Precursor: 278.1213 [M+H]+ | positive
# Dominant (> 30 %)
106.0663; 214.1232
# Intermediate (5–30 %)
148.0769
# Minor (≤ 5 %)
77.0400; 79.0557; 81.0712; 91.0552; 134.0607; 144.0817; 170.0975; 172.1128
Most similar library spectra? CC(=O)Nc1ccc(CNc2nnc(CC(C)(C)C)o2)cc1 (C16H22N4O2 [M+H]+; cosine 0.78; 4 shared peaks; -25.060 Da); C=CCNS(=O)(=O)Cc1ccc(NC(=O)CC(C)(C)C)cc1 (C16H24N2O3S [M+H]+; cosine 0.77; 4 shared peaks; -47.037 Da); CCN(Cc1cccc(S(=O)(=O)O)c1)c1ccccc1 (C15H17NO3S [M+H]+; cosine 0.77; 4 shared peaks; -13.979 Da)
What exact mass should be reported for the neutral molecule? 277.1136
Formula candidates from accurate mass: C8H19N7S2 (-1.1 ppm), C15H19NO2S (+1.3 ppm), C8H16FN7OS (+6.9 ppm), C7H15F4N5O2 (-7.8 ppm), C8H19F3N3O2P (-9.7 ppm); 19 CHNOPSFCl formulas within 10 ppm
Which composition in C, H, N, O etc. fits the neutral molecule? C15H19NO2S
Which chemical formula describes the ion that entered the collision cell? C15H20NO2S+
Can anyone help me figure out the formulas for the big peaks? 214.1232 C14H16NO+; 148.0769 C9H10NO+; 106.0663 C7H8N+; 81.0712 C6H9+; 79.0557 C6H7+; 77.0400 C6H5+
Are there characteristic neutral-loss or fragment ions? 77.0400 = phenyl
SMILES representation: C(=O)(CC1C=CCC1)Nc1ccccc1CS(C)=O
MS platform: Bruker timsTOF Pro 2
Which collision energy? 20/40/60 eV combined
Collision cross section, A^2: 161.6
